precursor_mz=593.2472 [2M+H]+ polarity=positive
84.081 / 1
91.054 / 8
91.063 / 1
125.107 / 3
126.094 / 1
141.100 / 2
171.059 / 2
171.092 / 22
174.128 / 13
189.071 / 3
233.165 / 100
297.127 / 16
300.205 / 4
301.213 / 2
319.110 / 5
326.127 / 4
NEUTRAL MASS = 296.1195
FORMULA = C14H20N2O3S
DIAGNOSTIC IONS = 91.054 = benzyl/tropylium
NAME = N-(1-phenylmethanesulfonylpiperidin-3-yl)acetamide
SMILES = CC(=O)NC1CCCN(S(=O)(=O)Cc2ccccc2)C1
INSTRUMENT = Bruker timsTOF Pro 2
COLLISION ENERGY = 40 eV
CCS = 237.3
